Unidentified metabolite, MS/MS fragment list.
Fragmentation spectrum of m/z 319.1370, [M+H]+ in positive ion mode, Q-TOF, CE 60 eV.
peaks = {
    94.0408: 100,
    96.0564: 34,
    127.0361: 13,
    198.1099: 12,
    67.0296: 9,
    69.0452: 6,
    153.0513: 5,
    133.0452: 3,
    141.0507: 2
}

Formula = C16H16F2N4O
Smiles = Nc1nccnc1C(=O)N1CCC(c2ccc(F)c(F)c2)CC1
